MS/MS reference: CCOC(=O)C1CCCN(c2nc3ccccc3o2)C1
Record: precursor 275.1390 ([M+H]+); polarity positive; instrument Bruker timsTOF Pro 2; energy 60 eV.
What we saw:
HIGH, above 30% of base peak: 77.0388 93.0335 120.0447 133.0528 134.0497 135.0557 136.0399 147.0558 173.0717
MID, 5-30%: 65.0388 80.0496 90.0342 119.0367 145.0404 146.0605 159.0554
Ion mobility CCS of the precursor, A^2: 159.9
